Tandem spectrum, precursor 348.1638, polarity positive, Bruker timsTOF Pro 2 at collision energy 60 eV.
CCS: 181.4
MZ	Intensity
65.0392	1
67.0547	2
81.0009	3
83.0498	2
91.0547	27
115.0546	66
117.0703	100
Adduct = [M+H]+
Neutral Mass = 347.1555
Precursor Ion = C19H26NO3S+
Fragments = 117.0703 C9H9+, 115.0546 C9H7+, 91.0547 C7H7+
Diagnostic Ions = 91.0547 = benzyl/tropylium
Formula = C19H25NO3S
Rdbe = 8
Groups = amide, benzene ring
Smiles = CS(=O)(=O)CC1(CC(=O)N(C2CC2)C2Cc3ccccc3C2)CC1
Name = N-cyclopropyl-N-(2,3-dihydro-1H-inden-2-yl)-2-[1-(methanesulfonylmethyl)cyclopropyl]acetamide
